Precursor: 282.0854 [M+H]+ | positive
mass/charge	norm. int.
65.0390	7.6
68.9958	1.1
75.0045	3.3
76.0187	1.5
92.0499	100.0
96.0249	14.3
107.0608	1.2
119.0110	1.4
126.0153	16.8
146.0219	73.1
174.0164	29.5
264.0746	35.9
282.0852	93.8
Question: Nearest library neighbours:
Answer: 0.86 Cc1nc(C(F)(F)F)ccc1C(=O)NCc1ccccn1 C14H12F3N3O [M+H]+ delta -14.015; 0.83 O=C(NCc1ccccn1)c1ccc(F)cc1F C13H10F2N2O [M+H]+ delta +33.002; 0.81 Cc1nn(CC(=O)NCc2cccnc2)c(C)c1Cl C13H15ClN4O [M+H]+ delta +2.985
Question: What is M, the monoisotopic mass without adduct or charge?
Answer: 281.0776
Question: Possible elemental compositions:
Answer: C13H10F3N3O (+1.9 ppm), C11H15F3NO2P (-4.0 ppm), C10H19NO4S2 (+9.2 ppm), C13H16ClN3S (+9.9 ppm); 32 CHNOPSFCl formulas within 10 ppm
Question: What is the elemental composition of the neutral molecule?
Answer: C13H10F3N3O
Question: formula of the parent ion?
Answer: C13H11F3N3O+
Question: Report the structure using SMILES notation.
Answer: O=C(NCc1ccccn1)c1ccc(C(F)(F)F)nc1
Question: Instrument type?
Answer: Bruker timsTOF Pro 2
Question: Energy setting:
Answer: 20/40/60 eV combined
Question: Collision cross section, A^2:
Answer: 162.6
